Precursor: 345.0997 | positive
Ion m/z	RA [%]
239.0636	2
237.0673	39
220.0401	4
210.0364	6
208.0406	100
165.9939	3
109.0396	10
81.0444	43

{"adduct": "[M+H]+", "neutral_mass": "344.0919", "candidate_formulas": "C16H19ClF2N2S (-0.4 ppm), C14H15F3N4OS (+1.6 ppm), C11H23Cl2N4O2P (-3.3 ppm), C24H12N2O (-7.4 ppm); 91 CHNOPSFCl formulas within 10 ppm", "formula": "C14H15F3N4OS", "fragments": "237.0673 C9H12F3N2S+, 220.0401 C9H9F3NS+, 208.0406 C8H9F3NS+, 109.0396 C5H5N2O+, 81.0444 C4H5N2+", "smiles": "O=C(Cc1ccn[nH]1)N1CCCC(c2nc(C(F)(F)F)cs2)C1", "instrument": "Bruker timsTOF Pro 2", "collision_energy": "40 eV", "ccs": "166.2"}
